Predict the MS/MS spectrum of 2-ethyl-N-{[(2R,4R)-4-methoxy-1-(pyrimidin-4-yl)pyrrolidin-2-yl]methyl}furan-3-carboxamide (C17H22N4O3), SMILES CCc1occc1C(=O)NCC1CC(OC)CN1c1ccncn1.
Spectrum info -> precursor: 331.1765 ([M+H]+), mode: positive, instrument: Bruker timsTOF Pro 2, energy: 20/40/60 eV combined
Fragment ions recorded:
high [30-100%]:
123.045 [C7H7O2+]; 331.177 [C17H23N4O3+]
mid [5-30%]:
120.056 [C6H6N3+]; 160.088 [C9H10N3+]; 192.114 [C10H14N3O+]
low [0-5%]:
108.021; 108.056 [C5H6N3+]; 121.064; 137.059 [C8H9O2+]; 152.083 [C7H10N3O+]; 299.151 [C16H19N4O2+]
